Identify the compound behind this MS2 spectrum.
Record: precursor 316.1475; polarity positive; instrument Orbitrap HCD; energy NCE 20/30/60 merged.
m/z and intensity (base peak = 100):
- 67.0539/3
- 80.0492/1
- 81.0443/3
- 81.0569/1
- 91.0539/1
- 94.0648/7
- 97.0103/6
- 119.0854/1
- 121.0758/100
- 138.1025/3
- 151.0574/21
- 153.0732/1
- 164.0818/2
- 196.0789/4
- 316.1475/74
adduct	[M+H]+
formula	C17H21N3OS
smiles	O=C(NC1CCn2nccc2C1)C1(c2cccs2)CCCC1
